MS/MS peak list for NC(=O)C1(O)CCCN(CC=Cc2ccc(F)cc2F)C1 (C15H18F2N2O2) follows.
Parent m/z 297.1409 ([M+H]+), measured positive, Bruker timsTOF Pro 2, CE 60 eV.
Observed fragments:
mass/charge	Abundance %
83.029	2
101.020	4
107.030	5
127.036	100
133.045	83
151.036	36
153.051	19
CCS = 170.8
